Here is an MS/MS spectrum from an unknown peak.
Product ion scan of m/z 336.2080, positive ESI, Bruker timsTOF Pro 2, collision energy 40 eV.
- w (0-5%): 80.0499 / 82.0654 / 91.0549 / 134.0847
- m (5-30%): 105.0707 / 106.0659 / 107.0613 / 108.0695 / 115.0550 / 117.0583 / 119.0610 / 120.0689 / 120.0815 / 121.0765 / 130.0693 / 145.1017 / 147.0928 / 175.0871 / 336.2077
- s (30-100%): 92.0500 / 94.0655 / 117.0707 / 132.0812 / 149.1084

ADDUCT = [M+H]+
FORMULA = C21H25N3O
SMILES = C1CC1(CNC(=O)N(Cc1cccnc1)C1CC1)c1ccccc1C
